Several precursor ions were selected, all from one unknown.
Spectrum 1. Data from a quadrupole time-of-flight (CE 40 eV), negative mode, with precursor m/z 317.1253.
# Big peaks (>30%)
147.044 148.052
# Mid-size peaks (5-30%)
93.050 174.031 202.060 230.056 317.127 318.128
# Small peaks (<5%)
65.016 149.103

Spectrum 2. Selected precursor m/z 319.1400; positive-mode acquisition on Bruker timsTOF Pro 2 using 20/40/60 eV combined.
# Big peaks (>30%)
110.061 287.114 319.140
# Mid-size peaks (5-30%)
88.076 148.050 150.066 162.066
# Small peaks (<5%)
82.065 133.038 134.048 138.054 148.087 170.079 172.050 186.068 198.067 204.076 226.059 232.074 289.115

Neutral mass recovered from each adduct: 318.1326 from 317.1253 as [M-H]-, 318.1327 from 319.1400 as [M+H]+.
- Which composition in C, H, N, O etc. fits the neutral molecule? C15H18N4O4
- Main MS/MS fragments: from the [M+H]+ precursor, 287.114 C14H15N4O3+; 162.066 C8H8N3O+; 150.066 C7H8N3O+; 110.061 C6H8NO+; 88.076 C4H10NO+
- Assigned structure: COCCN1CC(C(=O)Nc2ccc3[nH]c(=O)[nH]c3c2)CC1=O
- Name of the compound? 1-(2-methoxyethyl)-5-oxo-N-(2-oxo-2,3-dihydro-1H-1,3-benzodiazol-5-yl)pyrrolidine-3-carboxamide
